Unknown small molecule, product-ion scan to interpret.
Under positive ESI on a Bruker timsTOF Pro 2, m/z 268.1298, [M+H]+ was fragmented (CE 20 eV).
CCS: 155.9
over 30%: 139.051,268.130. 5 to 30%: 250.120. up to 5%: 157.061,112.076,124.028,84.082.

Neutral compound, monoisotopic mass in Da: 267.1219. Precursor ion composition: C12H18N3O4+. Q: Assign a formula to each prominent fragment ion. 250.120 C12H16N3O3+, 139.051 C6H7N2O2+. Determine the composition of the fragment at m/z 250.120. C12H16N3O3+. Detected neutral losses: H2O (water) to 250.120. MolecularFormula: C12H17N3O4. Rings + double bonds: 6. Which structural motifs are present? carboxylic acid; amide; methoxy; piperidine; pyrazole. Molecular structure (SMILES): COc1cc(C(=O)N2CCCC(C(=O)O)C2)nn1C.
